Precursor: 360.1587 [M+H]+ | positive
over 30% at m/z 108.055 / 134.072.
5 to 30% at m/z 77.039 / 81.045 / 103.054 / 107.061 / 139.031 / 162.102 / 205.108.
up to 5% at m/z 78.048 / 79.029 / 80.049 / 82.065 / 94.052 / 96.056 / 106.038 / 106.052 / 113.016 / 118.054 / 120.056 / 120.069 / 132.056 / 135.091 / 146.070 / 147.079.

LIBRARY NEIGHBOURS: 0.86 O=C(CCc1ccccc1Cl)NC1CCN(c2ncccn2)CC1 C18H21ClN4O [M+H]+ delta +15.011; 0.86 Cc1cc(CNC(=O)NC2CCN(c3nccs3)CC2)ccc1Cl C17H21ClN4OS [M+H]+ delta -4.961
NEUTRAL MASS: 359.1513
CANDIDATE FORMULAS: C18H22ClN5O (+0.4 ppm), C14H27ClFNO6 (+0.9 ppm), C12H26FN3O6S (-3.4 ppm), C16H21N7OS (-3.9 ppm), C11H24F2N5O4P (-5.5 ppm); 67 CHNOPSFCl formulas within 10 ppm
FORMULA: C18H22ClN5O
FRAGMENTS: 139.031 C8H8Cl+; 134.072 C7H8N3+; 108.055 C5H6N3+; 103.054 C8H7+; 81.045 C4H5N2+
GROUPS: urea; benzene ring; piperidine; aryl chloride
SMILES: CC(NC(=O)NC1CCN(c2cccnn2)CC1)c1cccc(Cl)c1
INSTRUMENT: Bruker timsTOF Pro 2
COLLISION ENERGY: 60 eV
CCS: 263.8
